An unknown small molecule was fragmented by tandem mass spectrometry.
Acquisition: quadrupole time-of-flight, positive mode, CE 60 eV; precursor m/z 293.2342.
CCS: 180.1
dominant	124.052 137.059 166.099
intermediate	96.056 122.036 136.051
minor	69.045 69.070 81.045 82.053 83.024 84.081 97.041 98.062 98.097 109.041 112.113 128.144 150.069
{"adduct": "[M+H]+", "neutral_mass": "292.2263", "precursor_ion": "C16H29N4O+", "fragments": "166.099 C8H12N3O+, 137.059 C6H7N3O+, 124.052 C5H6N3O+", "formula": "C16H28N4O", "rdbe": "5", "groups": "urea; pyrazole", "smiles": "CCCc1cc(NC(=O)N2CCCC(CC)CC2)n(C)n1", "name": "4-ethyl-N-(1-methyl-3-propyl-1H-pyrazol-5-yl)azepane-1-carboxamide"}
